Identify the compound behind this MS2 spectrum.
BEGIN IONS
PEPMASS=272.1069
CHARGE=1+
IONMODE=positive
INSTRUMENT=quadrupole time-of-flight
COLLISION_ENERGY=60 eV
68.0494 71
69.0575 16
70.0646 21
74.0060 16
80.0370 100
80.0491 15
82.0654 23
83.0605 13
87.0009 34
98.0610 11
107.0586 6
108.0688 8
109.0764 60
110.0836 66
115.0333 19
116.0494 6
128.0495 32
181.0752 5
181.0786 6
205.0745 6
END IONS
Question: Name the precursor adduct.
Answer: [M+H]+
Question: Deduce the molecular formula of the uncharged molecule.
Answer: C11H17N3O3S
Question: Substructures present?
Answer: sulfonamide; imidazole
Question: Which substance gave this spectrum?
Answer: 1-ethyl-2-methyl-N-[(1R,5S,6R)-3-oxabicyclo[3.1.0]hexan-6-yl]-1H-imidazole-4-sulfonamide
Question: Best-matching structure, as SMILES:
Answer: CCn1cc(S(=O)(=O)NC2C3COCC32)nc1C
